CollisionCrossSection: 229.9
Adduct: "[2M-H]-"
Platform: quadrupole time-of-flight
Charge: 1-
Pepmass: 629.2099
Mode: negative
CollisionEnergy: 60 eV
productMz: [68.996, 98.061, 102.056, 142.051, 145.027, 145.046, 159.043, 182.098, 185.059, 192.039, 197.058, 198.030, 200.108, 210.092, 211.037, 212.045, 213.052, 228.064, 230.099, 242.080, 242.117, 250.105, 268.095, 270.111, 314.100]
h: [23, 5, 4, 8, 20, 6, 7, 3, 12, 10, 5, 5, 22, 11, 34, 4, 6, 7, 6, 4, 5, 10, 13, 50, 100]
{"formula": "C15H16F3NO3", "smiles": "N(C)(C(=O)C1CC1c1ccccc1C(F)(F)F)C(C)C(=O)O", "name": "2-(N-methyl-1-{2-[2-(trifluoromethyl)phenyl]cyclopropyl}formamido)propanoic acid"}
